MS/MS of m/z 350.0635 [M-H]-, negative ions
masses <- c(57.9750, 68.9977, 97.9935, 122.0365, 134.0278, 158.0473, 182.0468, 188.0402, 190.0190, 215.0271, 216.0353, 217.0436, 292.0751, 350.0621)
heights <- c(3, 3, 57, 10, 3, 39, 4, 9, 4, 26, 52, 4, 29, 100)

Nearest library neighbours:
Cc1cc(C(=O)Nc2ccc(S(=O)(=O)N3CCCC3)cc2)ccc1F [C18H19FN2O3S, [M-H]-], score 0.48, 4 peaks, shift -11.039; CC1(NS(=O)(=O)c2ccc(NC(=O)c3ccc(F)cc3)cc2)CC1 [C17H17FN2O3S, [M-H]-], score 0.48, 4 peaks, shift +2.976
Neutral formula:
C15H17N3O3S2
2D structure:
Cc1ccc(C(=O)Nc2nccs2)cc1S(=O)(=O)N1CCCC1
Which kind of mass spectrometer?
Orbitrap ID-X
Energy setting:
NCE 20/45/60 merged
